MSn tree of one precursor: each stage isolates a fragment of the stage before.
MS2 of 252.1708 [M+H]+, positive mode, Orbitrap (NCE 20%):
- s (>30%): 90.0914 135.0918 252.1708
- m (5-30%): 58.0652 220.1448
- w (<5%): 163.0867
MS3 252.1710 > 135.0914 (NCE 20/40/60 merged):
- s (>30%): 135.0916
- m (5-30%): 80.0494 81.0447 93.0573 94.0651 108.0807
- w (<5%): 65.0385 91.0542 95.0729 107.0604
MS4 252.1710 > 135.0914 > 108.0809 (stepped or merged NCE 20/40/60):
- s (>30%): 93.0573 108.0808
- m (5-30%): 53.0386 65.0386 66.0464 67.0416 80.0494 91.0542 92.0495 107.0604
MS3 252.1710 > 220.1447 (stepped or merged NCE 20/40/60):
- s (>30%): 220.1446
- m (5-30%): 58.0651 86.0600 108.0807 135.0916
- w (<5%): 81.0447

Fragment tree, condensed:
C13H22N3O2+ -(C5H11NO2)-> C8H11N2+ -(CHN)-> C7H10N+
C13H22N3O2+ -(CH4O)-> C12H18N3O+
What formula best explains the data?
C13H21N3O2
In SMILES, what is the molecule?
COCCN(C)C(=O)C1CC(C)Cc2cn[nH]c21
